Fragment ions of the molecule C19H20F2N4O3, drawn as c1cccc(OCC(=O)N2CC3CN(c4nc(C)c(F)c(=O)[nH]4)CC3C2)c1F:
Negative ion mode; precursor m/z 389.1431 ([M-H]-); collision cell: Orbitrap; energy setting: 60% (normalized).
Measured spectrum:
Mass | I(rel) | annotation
111.025 | 24 | C6H4FO-
142.042 | 9 | C5H5FN3O-
154.042 | 56 | C6H5FN3O-
156.058 | 9 | C6H7FN3O-
166.042 | 24 | C7H5FN3O-
168.057 | 8 | C7H7FN3O-
178.042 | 7 | C8H5FN3O-
192.058 | 55 | C9H7FN3O-
206.073 | 19 | C10H9FN3O-
235.100 | 100 | C11H12FN4O-
237.116 | 65 | C11H14FN4O-
277.111 | 7 | 
303.062 | 9 | 
